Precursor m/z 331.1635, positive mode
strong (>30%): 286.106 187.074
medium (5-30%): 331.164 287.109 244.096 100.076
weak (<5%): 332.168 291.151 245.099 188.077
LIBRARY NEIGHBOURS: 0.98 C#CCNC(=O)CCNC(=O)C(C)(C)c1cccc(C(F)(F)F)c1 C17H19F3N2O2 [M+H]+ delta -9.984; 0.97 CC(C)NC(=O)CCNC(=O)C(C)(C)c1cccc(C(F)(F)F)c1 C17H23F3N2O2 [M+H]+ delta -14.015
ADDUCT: [M+H]+
FORMULA: C16H21F3N2O2
NEUTRAL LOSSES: C2H7N (dimethylamine or ethylamine) to 286.106
SMILES: CN(C)C(=O)CCNC(=O)C(C)(C)c1cccc(C(F)(F)F)c1
INSTRUMENT: Bruker timsTOF Pro 2
COLLISION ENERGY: 20 eV
CCS: 175.1
